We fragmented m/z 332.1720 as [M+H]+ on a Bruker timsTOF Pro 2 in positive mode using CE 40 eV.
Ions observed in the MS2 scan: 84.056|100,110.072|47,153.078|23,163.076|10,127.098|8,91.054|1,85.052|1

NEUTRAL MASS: 331.1644
PRECURSOR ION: C16H22N5O3+
FRAGMENTS: 163.076 C10H11O2+, 153.078 C6H9N4O+, 127.098 C5H11N4+, 110.072 C5H8N3+, 84.056 C3H6N3+
FORMULA: C16H21N5O3
RDBE: 9
GROUPS: urea; benzene ring
SMILES: CC(NC(=O)NCCc1ccc2c(c1)OCCO2)c1nncn1C
NAME: 1-[2-(2,3-dihydro-1,4-benzodioxin-6-yl)ethyl]-3-[1-(4-methyl-4H-1,2,4-triazol-3-yl)ethyl]urea
